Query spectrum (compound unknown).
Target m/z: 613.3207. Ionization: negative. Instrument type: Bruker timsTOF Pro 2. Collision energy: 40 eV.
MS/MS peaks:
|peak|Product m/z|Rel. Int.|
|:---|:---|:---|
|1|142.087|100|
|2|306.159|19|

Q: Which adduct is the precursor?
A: [2M-H]-
Q: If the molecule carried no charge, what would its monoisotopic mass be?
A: 307.1644
Q: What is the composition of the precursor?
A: C28H41N10O6-
Q: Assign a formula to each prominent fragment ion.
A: 306.159 C14H20N5O3-, 142.087 C7H12NO2-
Q: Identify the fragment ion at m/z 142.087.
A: C7H12NO2-
Q: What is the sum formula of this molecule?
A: C14H21N5O3
Q: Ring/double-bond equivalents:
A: 7
Q: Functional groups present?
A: carboxylic acid; urea; piperidine; pyrimidine
Q: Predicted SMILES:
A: CC1CC(C(=O)O)CN(C(=O)Nc2cnc(N(C)C)nc2)C1
Q: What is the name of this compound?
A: 1-{[2-(dimethylamino)pyrimidin-5-yl]carbamoyl}-5-methylpiperidine-3-carboxylic acid
